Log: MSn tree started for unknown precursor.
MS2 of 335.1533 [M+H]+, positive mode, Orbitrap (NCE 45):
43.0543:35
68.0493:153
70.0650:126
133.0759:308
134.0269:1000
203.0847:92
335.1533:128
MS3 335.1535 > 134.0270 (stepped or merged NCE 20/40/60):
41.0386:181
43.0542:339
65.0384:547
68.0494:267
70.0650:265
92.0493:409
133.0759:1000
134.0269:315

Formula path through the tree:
C16H23N4O2S+ -(C12H15N3)-> C4H8NO2S+
Formula	C16H22N4O2S
Smiles	Cc1nc2ccccc2n1C1CCN(S(=O)(=O)N2CCCC2)C1
